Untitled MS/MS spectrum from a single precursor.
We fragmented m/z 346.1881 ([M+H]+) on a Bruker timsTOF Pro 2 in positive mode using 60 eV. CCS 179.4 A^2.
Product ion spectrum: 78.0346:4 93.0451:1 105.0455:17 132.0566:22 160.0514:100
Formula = C17H23N5O3
Groups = amide; methoxy; carbamate; piperidine; pyrazole; pyrimidine
Smiles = COC(=O)N1CCC(C(C)NC(=O)c2cnn3ccc(C)nc23)CC1
